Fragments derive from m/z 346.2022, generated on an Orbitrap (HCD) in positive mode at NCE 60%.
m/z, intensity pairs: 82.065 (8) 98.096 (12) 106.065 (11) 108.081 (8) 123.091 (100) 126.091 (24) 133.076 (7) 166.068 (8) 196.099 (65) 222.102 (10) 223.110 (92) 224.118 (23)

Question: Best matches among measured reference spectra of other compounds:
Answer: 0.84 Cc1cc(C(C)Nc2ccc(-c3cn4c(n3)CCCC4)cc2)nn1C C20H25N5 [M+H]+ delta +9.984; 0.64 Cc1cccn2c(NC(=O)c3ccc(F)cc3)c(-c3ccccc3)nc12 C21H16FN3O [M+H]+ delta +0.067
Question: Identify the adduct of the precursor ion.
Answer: [M+H]+
Question: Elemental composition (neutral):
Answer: C21H23N5
Question: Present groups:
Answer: aniline nitrogen; benzene ring; pyridine; imidazole; pyrazole
Question: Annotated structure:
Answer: Cc1cccn2cc(-c3ccc(NC(C)c4cc(C)n(C)n4)cc3)nc12
